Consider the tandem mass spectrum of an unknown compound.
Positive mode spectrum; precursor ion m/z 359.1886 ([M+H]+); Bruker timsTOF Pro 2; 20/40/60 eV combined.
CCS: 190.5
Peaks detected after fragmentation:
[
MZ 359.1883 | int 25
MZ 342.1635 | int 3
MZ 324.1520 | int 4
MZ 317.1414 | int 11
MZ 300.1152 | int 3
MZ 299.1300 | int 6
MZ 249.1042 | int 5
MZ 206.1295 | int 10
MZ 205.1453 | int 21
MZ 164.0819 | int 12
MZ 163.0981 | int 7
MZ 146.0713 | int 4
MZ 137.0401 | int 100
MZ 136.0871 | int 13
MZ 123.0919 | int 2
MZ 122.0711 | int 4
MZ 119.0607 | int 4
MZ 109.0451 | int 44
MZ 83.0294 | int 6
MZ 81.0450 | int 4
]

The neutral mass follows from [M+H]+ as 359.1886 - 1.0073 = 358.1813 Da.
Taking C19H23FN4O2 from the 61 candidates at 10 ppm (+2.3 ppm error, RDBE 10).
Interpreting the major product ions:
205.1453 C11H17N4+, loss of C8H7FO2
164.0819 C8H10N3O+, loss of C11H14FNO
137.0401 C8H6FO+, loss of C11H18N4O
136.0871 C7H10N3+, loss of C12H14FNO2
109.0451 C7H6F+, loss of C12H18N4O2; fluorobenzyl
Candidate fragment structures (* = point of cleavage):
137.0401 *C(=O)c1ccc(C)c(F)c1
136.0871 *NC(*)c1ccnn1C(C)C
109.0451 *c1ccc(C)c(F)c1
Our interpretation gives rac-3-fluoro-4-methyl-N-[(2R,3R)-6-oxo-2-[1-(propan-2-yl)-1H-pyrazol-5-yl]piperidin-3-yl]benzamide (C19H23FN4O2): Cc1ccc(C(=O)NC2CCC(=O)NC2c2ccnn2C(C)C)cc1F
